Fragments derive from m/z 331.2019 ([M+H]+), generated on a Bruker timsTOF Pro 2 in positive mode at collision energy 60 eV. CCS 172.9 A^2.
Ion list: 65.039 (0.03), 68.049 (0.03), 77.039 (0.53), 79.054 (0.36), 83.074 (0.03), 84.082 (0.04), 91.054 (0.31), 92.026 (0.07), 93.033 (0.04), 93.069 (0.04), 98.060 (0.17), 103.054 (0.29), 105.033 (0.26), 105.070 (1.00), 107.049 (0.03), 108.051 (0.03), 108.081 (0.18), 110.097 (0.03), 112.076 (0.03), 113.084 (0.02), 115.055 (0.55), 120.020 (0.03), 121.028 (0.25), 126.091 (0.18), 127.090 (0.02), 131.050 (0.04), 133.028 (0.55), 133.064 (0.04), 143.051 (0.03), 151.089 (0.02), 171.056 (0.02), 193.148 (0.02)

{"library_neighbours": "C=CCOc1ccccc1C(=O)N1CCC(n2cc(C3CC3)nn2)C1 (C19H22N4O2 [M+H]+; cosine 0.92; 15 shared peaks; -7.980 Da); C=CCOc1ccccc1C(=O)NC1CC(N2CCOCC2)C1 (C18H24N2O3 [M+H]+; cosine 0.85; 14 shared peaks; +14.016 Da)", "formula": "C19H26N2O3", "fragments": "133.028 C8H5O2+, 115.055 C9H7+, 105.070 C8H9+, 105.033 C7H5O+, 103.054 C8H7+, 91.054 C7H7+, 79.054 C6H7+, 77.039 C6H5+", "groups": "amide; alcohol; tertiary amine; benzene ring; piperidine; pyrrolidine", "smiles": "C=CCOc1ccccc1C(=O)N1CCC(N2CCC(O)C2)CC1"}
